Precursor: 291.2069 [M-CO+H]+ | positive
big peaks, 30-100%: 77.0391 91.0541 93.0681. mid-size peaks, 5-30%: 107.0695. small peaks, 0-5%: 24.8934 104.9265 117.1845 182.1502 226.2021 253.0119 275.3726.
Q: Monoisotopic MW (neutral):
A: 318.1943
Q: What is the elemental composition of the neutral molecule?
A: C18H26N2O3
Q: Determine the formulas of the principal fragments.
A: 93.0681 C7H9+; 91.0541 C7H7+; 77.0391 C6H5+
Q: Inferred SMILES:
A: COc1ccc(C)cc1C1(CNC(=O)N2CCC2)CCOCC1
Q: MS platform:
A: Bruker timsTOF Pro 2
Q: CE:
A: 60 eV
Q: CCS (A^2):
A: 168.1
